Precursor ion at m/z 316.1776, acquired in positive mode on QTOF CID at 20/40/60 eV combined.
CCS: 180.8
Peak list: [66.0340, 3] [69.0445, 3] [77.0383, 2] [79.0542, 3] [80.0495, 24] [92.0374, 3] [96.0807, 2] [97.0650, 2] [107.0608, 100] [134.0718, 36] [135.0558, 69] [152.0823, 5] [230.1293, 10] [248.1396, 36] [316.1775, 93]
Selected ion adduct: [M+H]+. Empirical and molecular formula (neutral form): C16H21N5O2. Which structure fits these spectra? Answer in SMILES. n1ccn(CC2CC(O)C(NC(=O)c3ccc(NC)cn3)C2)c1.
